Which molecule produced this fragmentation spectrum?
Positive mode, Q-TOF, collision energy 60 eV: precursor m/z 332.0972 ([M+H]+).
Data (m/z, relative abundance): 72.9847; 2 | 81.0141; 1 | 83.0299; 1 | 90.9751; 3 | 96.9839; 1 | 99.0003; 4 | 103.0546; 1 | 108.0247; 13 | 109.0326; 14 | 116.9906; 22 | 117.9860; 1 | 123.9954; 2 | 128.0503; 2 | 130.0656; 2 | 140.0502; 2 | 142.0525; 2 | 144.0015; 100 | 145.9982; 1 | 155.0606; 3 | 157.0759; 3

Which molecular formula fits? C17H15ClFN3O
What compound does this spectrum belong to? 3-{4-[(4-chloro-2-fluoropyridin-3-yl)methyl]morpholin-2-yl}benzonitrile
Structure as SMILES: N#Cc1cccc(C2CN(Cc3c(Cl)ccnc3F)CCO2)c1
